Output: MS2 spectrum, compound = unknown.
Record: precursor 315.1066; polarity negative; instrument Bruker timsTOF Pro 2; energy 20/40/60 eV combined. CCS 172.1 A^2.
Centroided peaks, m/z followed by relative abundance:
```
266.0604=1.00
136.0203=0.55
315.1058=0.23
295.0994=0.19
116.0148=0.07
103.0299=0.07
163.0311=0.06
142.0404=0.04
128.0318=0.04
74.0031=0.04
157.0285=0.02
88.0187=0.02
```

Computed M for [M-H]-: 315.1066 + 1.0073 = 316.1139
formula_candidates=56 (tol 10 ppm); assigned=C16H14F2N4O; error=+1.0 ppm; rdbe=11
The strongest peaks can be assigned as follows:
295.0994 C16H12FN4O-, loss of hydrogen fluoride (FH)
266.0604 C14H7FN4O-, loss of C2H6F
136.0203 C7H3FNO-, loss of C9H10FN3
116.0148 C7H2NO-, loss of C9H11F2N3
103.0299 C6H3N2-, loss of C10H10F2N2O
Annotated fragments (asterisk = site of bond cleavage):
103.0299 *c1ccc(C#N)nc1
ID: N(CC)(CC(=O)Nc1c(F)cccc1F)c1ccc(C#N)nc1  FORMULA: C16H14F2N4O
